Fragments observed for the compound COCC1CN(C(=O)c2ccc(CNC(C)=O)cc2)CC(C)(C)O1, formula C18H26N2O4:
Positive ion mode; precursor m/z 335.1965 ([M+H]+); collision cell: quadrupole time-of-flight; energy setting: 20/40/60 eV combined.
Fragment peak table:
89.040 / 11.1
106.066 / 17.0
134.061 / 16.0
148.077 / 3.8
176.072 / 100.0
303.171 / 4.5
335.197 / 38.0
CCS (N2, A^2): 202.1
